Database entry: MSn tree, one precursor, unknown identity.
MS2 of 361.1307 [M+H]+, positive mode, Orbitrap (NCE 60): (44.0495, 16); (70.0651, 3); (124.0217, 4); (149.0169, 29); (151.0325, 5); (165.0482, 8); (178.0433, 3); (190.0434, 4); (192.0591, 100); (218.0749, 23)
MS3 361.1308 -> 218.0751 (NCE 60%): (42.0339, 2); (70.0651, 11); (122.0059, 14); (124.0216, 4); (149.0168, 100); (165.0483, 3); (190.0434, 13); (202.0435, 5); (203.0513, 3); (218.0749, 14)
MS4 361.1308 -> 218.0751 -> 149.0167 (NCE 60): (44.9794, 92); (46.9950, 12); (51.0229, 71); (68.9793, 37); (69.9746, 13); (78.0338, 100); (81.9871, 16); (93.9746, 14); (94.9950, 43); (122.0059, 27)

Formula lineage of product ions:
C15H20F3N4OS+ -(C4H8F3NO)-> C11H12N3S+ -(C4H7N)-> C7H5N2S+
{"formula": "C15H19F3N4OS", "smiles": "Cc1cc2c(N3CCN(CC(C)(O)C(F)(F)F)CC3)ncnc2s1"}
